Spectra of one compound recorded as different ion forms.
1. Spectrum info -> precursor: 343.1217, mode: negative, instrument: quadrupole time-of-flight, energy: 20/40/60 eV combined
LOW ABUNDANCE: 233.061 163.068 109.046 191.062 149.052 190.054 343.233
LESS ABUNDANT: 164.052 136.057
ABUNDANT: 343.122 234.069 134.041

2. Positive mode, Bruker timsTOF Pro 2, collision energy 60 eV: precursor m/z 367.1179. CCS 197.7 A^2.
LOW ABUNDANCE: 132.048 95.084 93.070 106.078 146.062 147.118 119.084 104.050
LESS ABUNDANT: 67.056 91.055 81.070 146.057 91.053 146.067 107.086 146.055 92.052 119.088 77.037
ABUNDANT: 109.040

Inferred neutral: 344.1290 from 343.1217 as [M-H]-; 344.1287 from 367.1179 as [M+Na]+
Question: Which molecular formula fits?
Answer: C17H17FN4O3
Question: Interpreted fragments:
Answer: from the [M-H]- precursor, 234.069 C11H9FN3O2-; 163.068 C9H8FN2-
Question: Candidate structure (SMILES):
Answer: Cc1cc(F)ccc1-n1cc(O)c(C(=O)NCc2c(C)noc2C)n1
